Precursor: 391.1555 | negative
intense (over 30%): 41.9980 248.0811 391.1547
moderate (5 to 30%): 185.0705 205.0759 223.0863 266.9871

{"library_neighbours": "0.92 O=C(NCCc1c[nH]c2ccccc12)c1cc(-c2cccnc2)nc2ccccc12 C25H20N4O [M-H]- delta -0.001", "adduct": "[M-H]-", "formula": "C25H20N4O", "class": "Organoheterocyclic compounds > Quinolines and derivatives > Quinoline carboxamides", "smiles": "O=C(NCCc1c[nH]c2ccccc12)c1cc(-c2ccccn2)nc2ccccc12", "instrument": "Orbitrap ID-X, MSn scans merged into one pseudo-MS2", "collision_energy": "stepped or merged NCE 20/30/40/60"}
